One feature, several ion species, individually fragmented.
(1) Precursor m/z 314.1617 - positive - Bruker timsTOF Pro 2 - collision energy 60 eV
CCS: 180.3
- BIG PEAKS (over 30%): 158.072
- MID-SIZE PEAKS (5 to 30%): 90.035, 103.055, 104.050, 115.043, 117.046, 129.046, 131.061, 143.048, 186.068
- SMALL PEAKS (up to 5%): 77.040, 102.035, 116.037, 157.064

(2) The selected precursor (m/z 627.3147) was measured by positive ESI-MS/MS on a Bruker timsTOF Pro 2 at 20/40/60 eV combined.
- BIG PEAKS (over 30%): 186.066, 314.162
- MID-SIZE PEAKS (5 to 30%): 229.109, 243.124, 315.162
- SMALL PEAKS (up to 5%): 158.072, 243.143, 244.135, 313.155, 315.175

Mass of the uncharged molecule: 313.1544 from 314.1617 as [M+H]+, 313.1537 from 627.3147 as [2M+H]+.
formula: C16H19N5O2
fragments: from the [M+H]+ precursor, 186.068 C10H8N3O+, 158.072 C9H8N3+, 117.046 C7H5N2+, 104.050 C7H6N+, 90.035 C6H4N+
smiles: CC1C(=O)N(C)CCN1C(=O)c1ccc(-c2ncn(C)n2)cc1
